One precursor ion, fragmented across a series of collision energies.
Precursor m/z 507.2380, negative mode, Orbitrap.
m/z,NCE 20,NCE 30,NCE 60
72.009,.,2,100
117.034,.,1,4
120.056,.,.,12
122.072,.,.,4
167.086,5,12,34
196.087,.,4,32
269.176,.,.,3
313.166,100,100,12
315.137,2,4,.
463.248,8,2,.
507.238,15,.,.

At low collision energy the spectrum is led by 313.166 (C17H21N4O2-); at high energy, 72.009 (C2H2NO2-) takes over.
1. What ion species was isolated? [M-H]-
2. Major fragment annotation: 313.166 C17H21N4O2-; 196.087 C12H10N3-; 167.086 C13H11-; 120.056 C6H6N3-; 72.009 C2H2NO2-
3. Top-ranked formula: C31H32N4O3
4. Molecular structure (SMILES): Cc1cc(Cn2cnc3c2CC(C(=O)O)N(C(=O)C(c2ccccc2)c2ccccc2)C3)ccc1N(C)C
